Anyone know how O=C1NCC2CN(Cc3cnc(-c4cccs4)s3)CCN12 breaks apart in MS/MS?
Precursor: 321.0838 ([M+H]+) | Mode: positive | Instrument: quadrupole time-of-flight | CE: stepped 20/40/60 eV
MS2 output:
#1 99.056 25 <C4H7N2O+>
#2 110.007 32 <C5H4NS+>
#3 111.056 55 <C5H7N2O+>
#4 125.072 36 <C6H9N2O+>
#5 154.098 66 <C7H12N3O+>
#6 167.994 61 <C7H6NS2+>
#7 179.995 999 <C8H6NS2+>
#8 321.085 40 <C14H17N4OS2+>
